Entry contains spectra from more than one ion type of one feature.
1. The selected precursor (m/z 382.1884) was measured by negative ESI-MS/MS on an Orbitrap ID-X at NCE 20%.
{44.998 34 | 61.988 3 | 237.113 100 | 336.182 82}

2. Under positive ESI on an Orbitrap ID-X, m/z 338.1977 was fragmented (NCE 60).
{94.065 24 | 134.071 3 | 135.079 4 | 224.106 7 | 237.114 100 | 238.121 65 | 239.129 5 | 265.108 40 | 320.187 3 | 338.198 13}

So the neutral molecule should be 337.1902 from 382.1884 as [M+HCOO]-; 337.1904 from 338.1977 as [M+H]+.
formula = C19H23N5O
fragments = from the [M+H]+ precursor, 320.187 C19H22N5+; 265.108 C15H13N4O+; 239.129 C14H15N4+; 237.114 C14H13N4+; 94.065 C6H8N+
smiles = CCCCNC(=O)Cc1c(C)nc2nc(-c3ccccc3)nn2c1C
name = N-BUTYL-2-{5,7-DIMETHYL-2-PHENYL-[1,2,4]TRIAZOLO[1,5-A]PYRIMIDIN-6-YL}ACETAMIDE
